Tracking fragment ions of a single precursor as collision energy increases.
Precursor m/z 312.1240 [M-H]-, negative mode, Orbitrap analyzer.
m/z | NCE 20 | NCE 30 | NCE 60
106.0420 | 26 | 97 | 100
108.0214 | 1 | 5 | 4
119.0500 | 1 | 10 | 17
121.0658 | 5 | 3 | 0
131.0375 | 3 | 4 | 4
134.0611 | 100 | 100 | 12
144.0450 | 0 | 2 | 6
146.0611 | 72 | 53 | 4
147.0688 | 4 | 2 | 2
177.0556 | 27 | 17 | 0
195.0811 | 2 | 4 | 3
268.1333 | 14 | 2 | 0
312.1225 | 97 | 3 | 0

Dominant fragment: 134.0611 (C8H8NO-) at low energy, 106.0420 (C7H6O-) at high energy.
- Anyone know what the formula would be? C18H19NO4
- Chemical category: Amino acids, peptides, and analogues
- Structure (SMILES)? COc1ccccc1CC(C(=O)O)N(C)C(=O)c1ccccc1
